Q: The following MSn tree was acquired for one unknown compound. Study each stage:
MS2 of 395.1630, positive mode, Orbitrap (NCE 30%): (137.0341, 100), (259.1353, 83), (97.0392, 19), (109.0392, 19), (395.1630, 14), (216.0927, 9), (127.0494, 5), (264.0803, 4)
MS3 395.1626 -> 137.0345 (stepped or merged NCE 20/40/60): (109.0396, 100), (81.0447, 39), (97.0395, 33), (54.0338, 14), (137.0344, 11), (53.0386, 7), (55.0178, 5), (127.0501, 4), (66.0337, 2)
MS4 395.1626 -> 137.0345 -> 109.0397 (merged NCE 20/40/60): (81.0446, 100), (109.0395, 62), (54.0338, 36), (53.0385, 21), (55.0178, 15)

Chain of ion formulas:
C20H20FN6O2+ -(C14H15FN4)-> C6H5N2O2+ -(CO)-> C5H5N2O+
adduct: [M+H]+
formula: C20H19FN6O2
smiles: O=C(Cn1ncccc1=O)N1CCN(c2ncnc(-c3ccccc3)c2F)CC1
